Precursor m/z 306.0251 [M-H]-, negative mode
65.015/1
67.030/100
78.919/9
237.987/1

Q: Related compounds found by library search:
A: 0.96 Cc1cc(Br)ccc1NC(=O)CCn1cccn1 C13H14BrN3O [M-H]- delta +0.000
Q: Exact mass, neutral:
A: 307.0320
Q: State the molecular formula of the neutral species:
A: C13H14BrN3O
Q: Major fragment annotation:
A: 78.919 Br-; 67.030 C3H3N2-
Q: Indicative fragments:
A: 78.919 = bromide
Q: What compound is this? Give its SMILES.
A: Cc1cc(NC(=O)CCn2cccn2)ccc1Br
Q: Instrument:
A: Bruker timsTOF Pro 2
Q: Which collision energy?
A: 40 eV
Q: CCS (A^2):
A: 165.2
